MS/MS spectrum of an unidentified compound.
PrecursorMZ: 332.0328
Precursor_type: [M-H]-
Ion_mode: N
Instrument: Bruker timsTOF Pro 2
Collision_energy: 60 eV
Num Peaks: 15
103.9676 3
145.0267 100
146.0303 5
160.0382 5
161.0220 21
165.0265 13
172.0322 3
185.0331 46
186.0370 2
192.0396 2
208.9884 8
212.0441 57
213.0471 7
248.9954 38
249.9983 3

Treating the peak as [M-H]- leaves a neutral of 332.0328 + 1.0073 = 333.0401 Da.
Elemental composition C12H10F3N3O3S (+1.7 ppm, RDBE 8), picked from 96 formulas within 10 ppm.
MS2 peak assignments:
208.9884 C7H4F3O2S-, loss of C5H5N3O
145.0267 C7H4F3-, loss of C5H5N3O3S
Fragmentation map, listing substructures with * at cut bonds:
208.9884 *S(=O)(=O)c1ccc(C(F)(F)F)cc1
145.0267 *c1ccc(C(F)(F)F)cc1
The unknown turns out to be N-(5-methoxypyrimidin-2-yl)-4-(trifluoromethyl)benzene-1-sulfonamide; its formula is C12H10F3N3O3S and its SMILES is COc1cnc(NS(=O)(=O)c2ccc(C(F)(F)F)cc2)nc1.
